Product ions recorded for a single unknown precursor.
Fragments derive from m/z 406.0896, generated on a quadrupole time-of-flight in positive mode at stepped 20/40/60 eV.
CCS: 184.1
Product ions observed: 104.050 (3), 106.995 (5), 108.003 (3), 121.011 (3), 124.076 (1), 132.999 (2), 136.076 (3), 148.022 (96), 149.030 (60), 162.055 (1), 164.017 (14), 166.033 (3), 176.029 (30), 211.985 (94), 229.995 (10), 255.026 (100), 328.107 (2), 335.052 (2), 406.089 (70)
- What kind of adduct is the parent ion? [M+H]+
- Empirical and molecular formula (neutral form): C18H19N3O4S2
- 2D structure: COc1cccc(NC(=O)CN(C)S(=O)(=O)c2ccc3nc(C)sc3c2)c1
